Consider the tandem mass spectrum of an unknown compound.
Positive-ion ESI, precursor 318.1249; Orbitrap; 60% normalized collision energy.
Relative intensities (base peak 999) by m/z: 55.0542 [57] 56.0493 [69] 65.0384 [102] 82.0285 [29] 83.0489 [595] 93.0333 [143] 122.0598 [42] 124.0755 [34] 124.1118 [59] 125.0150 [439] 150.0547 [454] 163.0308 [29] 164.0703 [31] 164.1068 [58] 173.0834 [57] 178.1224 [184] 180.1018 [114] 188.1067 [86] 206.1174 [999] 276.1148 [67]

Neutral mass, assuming [M+H]+: 318.1249 - 1.0073 = 317.1176 Da.
Mass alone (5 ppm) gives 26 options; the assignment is C18H20ClNO2, error -2.0 ppm, RDBE 9.
Which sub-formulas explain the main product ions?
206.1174 C12H16NO2+, loss of C6H5Cl
188.1067 C12H14NO+, loss of C6H7ClO
180.1018 C10H14NO2+, loss of C8H7Cl
178.1224 C11H16NO+, loss of C7H5ClO
150.0547 C8H8NO2+, loss of C10H13Cl
125.0150 C7H6Cl+, loss of C11H15NO2; chlorobenzyl
93.0333 C6H5O+, loss of C12H16ClNO
83.0489 C5H7O+, loss of C13H14ClNO
65.0384 C5H5+, loss of C13H16ClNO2
Fragment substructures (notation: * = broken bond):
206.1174 *C1CC(=O)N(C)C2=C1C(=O)CC(C)(C)C2
180.1018 *C(=O)N(C)C1=C(*)C(=O)CC(C)(C)C1
125.0150 *C(*)c1ccc(Cl)cc1
83.0489 *C(=O)CC(*)(C)C
The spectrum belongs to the C18H20ClNO2 compound CN1C(=O)CC(c2ccc(Cl)cc2)C2=C1CC(C)(C)CC2=O.
